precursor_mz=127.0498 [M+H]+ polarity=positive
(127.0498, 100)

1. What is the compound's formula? C5H6N2O2
2. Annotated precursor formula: C5H7N2O2+
3. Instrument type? Orbitrap ID-X
4. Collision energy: NCE 15
